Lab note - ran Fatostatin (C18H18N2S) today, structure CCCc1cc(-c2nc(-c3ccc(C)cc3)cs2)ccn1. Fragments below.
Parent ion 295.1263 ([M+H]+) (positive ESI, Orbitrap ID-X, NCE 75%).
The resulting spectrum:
91.054 = 289 <C7H7+>, 104.062 = 355 <C8H8+>, 105.070 = 46 <C8H9+>, 115.054 = 162, 118.053 = 87, 119.060 = 27, 134.019 = 68, 147.026 = 999, 147.092 = 25, 148.034 = 967, 149.017 = 55, 150.025 = 75, 173.042 = 43, 233.108 = 22, 238.069 = 27, 265.081 = 357 <C16H13N2S+>, 266.088 = 835 <C16H14N2S+>, 279.096 = 80 <C17H15N2S+>
